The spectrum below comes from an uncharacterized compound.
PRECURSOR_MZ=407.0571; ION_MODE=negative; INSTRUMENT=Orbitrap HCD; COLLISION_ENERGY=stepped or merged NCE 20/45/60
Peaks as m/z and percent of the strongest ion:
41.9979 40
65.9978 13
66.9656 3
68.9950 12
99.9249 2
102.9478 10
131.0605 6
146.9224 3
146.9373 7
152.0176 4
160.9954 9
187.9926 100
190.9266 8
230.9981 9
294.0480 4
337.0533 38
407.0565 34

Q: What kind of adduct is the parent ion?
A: [M-H]-
Q: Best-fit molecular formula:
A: C15H10F6N4O3
Q: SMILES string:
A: Cc1ccc(-n2c3c(c(=O)[nH]c2=O)C(C(F)(F)F)(C(F)(F)F)NC(=O)N3)cc1
